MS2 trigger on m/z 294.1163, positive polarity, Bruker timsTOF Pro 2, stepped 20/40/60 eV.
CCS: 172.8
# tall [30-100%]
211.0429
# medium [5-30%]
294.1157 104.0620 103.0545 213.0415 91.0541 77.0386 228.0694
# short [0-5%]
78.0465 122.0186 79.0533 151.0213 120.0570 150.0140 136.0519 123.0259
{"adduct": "[M+H-H2O]+", "neutral_mass": "311.1191", "formula": "C15H21NO4S", "fragments": "228.0694 C10H14NO3S+; 211.0429 C10H11O3S+; 151.0213 C8H7OS+; 122.0186 C7H6S+; 104.0620 C8H8+; 103.0545 C8H7+; 91.0541 C7H7+; 77.0386 C6H5+", "diagnostic_ions": "91.0541 = benzyl/tropylium, 77.0386 = phenyl", "smiles": "CCc1ccc(C(=O)NC2CC(C)(O)C2)cc1S(C)(=O)=O"}
